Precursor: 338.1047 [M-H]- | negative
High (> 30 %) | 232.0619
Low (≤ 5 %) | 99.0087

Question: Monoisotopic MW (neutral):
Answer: 339.1107
Question: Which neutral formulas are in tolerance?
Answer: C12H14F5N5O (+0.4 ppm), C12H23ClN3O4P (+1.5 ppm), C19H17NO5 (+3.8 ppm), C8H21F3N5O2PS (+4.2 ppm), C11H18F5NO5 (+4.3 ppm); 33 CHNOPSFCl formulas within 5 ppm
Question: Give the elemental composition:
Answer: C19H17NO5
Question: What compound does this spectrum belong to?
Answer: methyl 4-[(5-oxo-2-phenyloxolane-3-carbonyl)amino]benzoate
Question: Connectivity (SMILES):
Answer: COC(=O)c1ccc(NC(=O)C2CC(=O)OC2c2ccccc2)cc1
Question: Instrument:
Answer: Orbitrap ID-X
Question: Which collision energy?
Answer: 20% (normalized)
